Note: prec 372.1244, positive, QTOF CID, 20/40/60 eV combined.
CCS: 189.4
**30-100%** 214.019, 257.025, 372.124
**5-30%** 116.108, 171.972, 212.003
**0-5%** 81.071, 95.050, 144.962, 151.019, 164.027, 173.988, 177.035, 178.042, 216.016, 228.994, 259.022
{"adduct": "[M+H]+", "neutral_mass": "371.1167", "candidate_formulas": "C17H23Cl2N3O2 (+1.1 ppm), C21H14FN5O (-3.0 ppm), C15H28Cl2NO3P (-3.4 ppm), C12H19F2N3O8 (+8.4 ppm); 106 CHNOPSFCl formulas within 10 ppm", "formula": "C17H23Cl2N3O2", "rdbe": "7", "smiles": "CC(C)(O)C1CN(C(=O)NC2CCN(c3ccc(Cl)cc3Cl)C2)C1"}
